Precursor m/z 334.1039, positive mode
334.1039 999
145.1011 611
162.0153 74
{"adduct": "[M+H]+", "candidate_formulas": "C16H19N3OS2 (-1.0 ppm), C10H18F3N3O4S (-1.2 ppm), C8H21ClFN7S2 (-1.9 ppm); 35 CHNOPSFCl formulas within 5 ppm", "formula": "C16H19N3OS2", "rdbe": "9", "groups": "amide; thioether; benzene ring", "smiles": "CCSc1nnc(NC(=O)C2(c3ccccc3)CCCC2)s1", "instrument": "Orbitrap ID-X", "collision_energy": "NCE 20%"}
